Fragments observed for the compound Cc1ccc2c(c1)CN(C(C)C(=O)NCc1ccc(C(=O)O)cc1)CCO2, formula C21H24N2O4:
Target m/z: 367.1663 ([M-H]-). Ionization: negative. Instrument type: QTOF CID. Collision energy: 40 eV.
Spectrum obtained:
**>30%** 203.1198, 162.0924 [C10H12NO-], 133.0649 [C9H9O-], 113.0704 [C5H9N2O-], 121.0651 [C8H9O-]
**5-30%** 191.1196 [C11H15N2O-], 188.1079 [C12H14NO-], 177.1027 [C10H13N2O-], 132.0412, 160.0750 [C10H10NO-]
